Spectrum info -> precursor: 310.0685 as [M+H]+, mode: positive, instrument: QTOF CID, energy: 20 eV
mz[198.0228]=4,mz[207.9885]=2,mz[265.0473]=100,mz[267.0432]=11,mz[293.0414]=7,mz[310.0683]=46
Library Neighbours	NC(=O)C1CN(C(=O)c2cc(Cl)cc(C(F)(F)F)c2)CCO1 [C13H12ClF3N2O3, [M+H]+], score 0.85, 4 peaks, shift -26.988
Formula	C13H15N3O2S2
Fragments	293.0414 C13H13N2O2S2+; 265.0473 C12H13N2OS2+
Smiles	s1ccc(-c2nc(C)c(C(=O)NC(C)(C)C(N)=O)s2)c1
